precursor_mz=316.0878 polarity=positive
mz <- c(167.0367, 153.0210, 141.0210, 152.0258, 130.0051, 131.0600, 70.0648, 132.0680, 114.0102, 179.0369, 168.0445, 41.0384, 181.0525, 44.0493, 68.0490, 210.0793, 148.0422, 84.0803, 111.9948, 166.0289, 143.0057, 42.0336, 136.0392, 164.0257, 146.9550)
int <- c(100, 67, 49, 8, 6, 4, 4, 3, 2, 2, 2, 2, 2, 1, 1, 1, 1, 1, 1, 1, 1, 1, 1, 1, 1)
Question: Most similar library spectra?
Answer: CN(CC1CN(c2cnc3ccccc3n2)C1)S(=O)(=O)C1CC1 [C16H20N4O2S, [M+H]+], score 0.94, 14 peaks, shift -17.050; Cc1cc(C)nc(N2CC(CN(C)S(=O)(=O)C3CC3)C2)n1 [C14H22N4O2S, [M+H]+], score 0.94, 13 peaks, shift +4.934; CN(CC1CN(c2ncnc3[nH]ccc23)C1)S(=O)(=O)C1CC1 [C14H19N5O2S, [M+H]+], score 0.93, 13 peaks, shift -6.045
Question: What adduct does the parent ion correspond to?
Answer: [M+H]+
Question: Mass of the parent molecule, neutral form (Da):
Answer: 315.0808
Question: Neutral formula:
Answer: C13H18ClN3O2S
Question: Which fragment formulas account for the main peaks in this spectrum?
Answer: 167.0367 C8H8ClN2+; 153.0210 C7H6ClN2+; 152.0258 C8H7ClN+; 141.0210 C6H6ClN2+; 132.0680 C8H8N2+; 131.0600 C8H7N2+; 70.0648 C4H8N+
Question: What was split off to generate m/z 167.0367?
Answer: C5H11NO2S
Question: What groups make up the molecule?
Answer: sulfonamide, pyridine, aryl chloride
Question: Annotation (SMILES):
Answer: CN(CC1CN(c2ccc(Cl)cn2)C1)S(=O)(=O)C1CC1
Question: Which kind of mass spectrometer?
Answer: Orbitrap ID-X
Question: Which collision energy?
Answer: 60% (normalized)
